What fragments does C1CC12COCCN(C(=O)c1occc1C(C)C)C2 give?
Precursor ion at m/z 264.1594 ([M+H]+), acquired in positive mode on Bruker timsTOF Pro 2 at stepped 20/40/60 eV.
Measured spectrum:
137.061 | 1000; 180.103 | 708; 264.160 | 471; 109.029 | 260; 181.091 | 252; 91.055 | 202; 109.066 | 149; 79.056 | 110; 81.071 | 107; 77.040 | 77; 119.050 | 72; 110.097 | 49; 81.035 | 38; 107.051 | 31; 177.128 | 31; 198.114 | 25
